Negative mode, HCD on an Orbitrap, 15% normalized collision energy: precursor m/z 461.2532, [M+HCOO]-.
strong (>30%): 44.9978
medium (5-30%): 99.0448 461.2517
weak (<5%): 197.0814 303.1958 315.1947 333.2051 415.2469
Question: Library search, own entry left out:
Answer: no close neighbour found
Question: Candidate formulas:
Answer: C20H37ClN4O3 (-1.0 ppm), C14H38ClN8O2P (+1.5 ppm), C13H37ClN10OS (-2.7 ppm), C25H36O5 (-3.1 ppm); 32 CHNOPSFCl formulas within 5 ppm
Question: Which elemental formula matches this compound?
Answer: C25H36O5
Question: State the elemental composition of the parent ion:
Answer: C26H37O7-
Question: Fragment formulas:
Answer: 415.2469 C25H35O5-, 99.0448 C5H7O2-, 44.9978 CHO2-
Question: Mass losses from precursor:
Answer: CH2O2 (formic acid from the adduct) to 415.2469
Question: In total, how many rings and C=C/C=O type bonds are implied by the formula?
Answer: 8
Question: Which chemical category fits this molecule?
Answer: Lipids and lipid-like molecules > Prenol lipids > Diterpenoids
Question: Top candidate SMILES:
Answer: CC(C)=CCCC1(C)C=CC(OC(=O)C=C(C)C)C(C)(O)C=CC(=O)C(CO)=CC1
Question: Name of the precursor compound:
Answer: vibsanin B
Question: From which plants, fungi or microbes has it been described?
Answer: Viburnum odoratissimum, Viburnum suspensum
